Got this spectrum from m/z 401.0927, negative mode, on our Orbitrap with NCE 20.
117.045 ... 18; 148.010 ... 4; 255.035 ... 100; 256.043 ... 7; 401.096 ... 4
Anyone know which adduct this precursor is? [M-H]-. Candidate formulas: C16H26ClF2O3PS (+0.7 ppm), C11H24ClN6O4PS (-1.5 ppm), C15H25ClFO7P (-2.7 ppm), C19H14N8OS (-2.9 ppm); 106 CHNOPSFCl formulas within 5 ppm. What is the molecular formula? C19H14N8OS. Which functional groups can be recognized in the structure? thioether, benzene ring, pyrimidine. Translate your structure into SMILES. c1(-c2ccccc2)nc2nc(CSc3nnnn3-c3ccccc3)cc(=O)n2[nH]1.
